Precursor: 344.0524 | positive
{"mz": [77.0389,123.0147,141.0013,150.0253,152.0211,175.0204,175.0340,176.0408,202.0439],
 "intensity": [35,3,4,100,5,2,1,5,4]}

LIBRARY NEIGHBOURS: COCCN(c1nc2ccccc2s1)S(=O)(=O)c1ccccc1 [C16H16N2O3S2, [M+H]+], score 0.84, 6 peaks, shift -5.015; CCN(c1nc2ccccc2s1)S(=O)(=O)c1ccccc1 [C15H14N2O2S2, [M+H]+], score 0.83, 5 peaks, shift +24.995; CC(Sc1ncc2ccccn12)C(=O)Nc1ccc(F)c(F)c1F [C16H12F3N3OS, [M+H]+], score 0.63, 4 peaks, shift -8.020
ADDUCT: [M+H]+
CANDIDATE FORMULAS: C14H7F2N7S (-0.1 ppm), C16H13N3O2S2 (+0.6 ppm), C11H14ClN7S2 (+3.1 ppm), C8H12ClF2N7O2S (+6.3 ppm), C10H18ClN3O4S2 (+7.0 ppm); 110 CHNOPSFCl formulas within 10 ppm
FORMULA: C16H13N3O2S2
SMILES: N#CCCN(c1nc2ccccc2s1)S(=O)(=O)c1ccccc1
INSTRUMENT: Bruker timsTOF Pro 2
COLLISION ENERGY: 40 eV
CCS: 172.3
